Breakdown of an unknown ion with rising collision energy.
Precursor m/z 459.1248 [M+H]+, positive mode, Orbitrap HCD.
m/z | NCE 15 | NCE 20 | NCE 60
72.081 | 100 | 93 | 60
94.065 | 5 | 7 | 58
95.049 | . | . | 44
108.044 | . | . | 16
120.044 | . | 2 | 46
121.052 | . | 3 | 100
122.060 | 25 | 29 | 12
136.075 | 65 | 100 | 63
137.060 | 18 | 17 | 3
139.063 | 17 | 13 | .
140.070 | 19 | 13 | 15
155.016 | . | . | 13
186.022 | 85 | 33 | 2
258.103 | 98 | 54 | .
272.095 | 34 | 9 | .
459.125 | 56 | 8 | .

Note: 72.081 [C4H10N+] is the top peak at low CE, replaced by 121.052 [C7H7NO+] once the energy is high.
- Formula: C19H26N2O7S2
- Elucidated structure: CCN(CC)S(=O)(=O)c1ccc(OC)c(NS(=O)(=O)c2cc(OC)ccc2OC)c1
